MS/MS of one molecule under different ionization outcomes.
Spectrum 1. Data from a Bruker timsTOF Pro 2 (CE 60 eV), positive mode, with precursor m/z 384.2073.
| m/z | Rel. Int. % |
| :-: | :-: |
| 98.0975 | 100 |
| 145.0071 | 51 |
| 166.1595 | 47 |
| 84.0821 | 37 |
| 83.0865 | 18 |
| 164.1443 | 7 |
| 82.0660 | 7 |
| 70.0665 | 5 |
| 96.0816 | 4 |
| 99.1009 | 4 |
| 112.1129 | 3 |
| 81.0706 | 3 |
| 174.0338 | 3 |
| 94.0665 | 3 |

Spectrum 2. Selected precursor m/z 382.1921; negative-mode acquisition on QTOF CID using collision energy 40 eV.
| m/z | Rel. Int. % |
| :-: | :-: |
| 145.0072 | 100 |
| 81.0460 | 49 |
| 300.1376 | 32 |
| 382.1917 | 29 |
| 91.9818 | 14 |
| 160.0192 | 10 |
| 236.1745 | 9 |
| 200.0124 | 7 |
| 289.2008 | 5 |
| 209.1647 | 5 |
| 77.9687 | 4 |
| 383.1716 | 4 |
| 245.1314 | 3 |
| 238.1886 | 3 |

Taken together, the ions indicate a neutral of 383.2000 from 384.2073 as [M+H]+, 383.1994 from 382.1921 as [M-H]-.
formula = C17H29N5O3S
fragments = from the [M-H]- precursor, 300.1376 C13H22N3O3S-; 200.0124 C6H6N3O3S-; 145.0072 C4H5N2O2S-; 91.9818 CH2NO2S-; 81.0460 C4H5N2-
smiles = Cn1cc(S(=O)(=O)NCC(=O)NC2CCN(CC3CCCC3)CC2)cn1
